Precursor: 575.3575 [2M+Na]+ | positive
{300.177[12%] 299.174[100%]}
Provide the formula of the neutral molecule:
C16H24N2O2
Give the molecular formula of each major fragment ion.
299.174 C16H24N2NaO2+
Which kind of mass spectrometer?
Bruker timsTOF Pro 2
Energy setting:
stepped 20/40/60 eV
CCS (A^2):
228.7
